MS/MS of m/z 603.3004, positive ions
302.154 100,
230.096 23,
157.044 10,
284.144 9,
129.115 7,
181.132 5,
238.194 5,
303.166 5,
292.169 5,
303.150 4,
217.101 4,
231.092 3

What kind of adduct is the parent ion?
[2M+H]+
Elemental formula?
C13H23N3O3S
Fragmentation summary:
302.154 C13H24N3O3S+, 230.096 C9H16N3O2S+, 157.044 C6H9N2OS+
Q: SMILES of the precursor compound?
CC1CN(S(=O)(=O)c2cn(C(C)C)cn2)CC(C)(C)O1
Instrument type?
Bruker timsTOF Pro 2
Which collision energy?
40 eV
Collision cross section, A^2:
246.3
